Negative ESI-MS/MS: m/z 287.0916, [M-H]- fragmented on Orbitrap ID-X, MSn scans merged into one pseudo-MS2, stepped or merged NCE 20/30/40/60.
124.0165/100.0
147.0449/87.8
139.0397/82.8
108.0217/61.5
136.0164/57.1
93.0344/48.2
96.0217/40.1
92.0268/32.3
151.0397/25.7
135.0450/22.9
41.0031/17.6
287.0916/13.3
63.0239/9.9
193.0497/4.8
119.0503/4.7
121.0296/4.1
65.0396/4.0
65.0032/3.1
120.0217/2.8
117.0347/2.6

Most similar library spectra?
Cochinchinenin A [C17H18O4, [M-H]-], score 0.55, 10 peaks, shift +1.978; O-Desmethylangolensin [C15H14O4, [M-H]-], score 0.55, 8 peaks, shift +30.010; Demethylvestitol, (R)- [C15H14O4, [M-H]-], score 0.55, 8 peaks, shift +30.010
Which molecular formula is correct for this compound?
C16H16O5
What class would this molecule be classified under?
Linear 1,3-diarylpropanoids
Classification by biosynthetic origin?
Shikimates and Phenylpropanoids; Flavonoids; Chalcones
Compound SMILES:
COc1cc(O)cc(O)c1CCC(=O)c1ccc(O)cc1
Which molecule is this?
Loureirin D
What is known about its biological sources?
Dracaena cochinchinensis
